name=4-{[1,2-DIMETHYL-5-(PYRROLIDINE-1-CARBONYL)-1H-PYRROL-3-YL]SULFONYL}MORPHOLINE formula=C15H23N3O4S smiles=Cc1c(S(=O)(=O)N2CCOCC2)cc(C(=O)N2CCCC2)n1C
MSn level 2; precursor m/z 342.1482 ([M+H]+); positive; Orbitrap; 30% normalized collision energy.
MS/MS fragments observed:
Large [30-100%]: 98.0598,207.1130,255.0800
Medium [5-30%]: 55.0541,95.0727,191.1178,192.1257,271.0750
Small [0-5%]: 70.0649,86.0598,186.0221,342.1476
